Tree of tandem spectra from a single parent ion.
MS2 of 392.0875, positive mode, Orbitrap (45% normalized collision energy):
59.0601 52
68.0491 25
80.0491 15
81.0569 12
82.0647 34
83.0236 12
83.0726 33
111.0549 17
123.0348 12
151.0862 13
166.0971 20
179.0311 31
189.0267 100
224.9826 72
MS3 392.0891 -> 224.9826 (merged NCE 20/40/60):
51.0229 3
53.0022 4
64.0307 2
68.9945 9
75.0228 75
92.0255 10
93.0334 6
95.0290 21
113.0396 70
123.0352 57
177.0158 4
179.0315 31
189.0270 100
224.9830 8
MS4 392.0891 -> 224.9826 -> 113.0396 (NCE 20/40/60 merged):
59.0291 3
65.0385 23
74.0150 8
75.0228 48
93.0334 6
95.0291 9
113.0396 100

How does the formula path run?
C15H17F3N3O4S+ -(C8H13N3O)-> C7H4F3O3S+
Adduct	[M+H]+
Formula	C15H16F3N3O4S
Smiles	Cc1noc(C2CCCN(S(=O)(=O)c3ccc(OC(F)(F)F)cc3)C2)n1
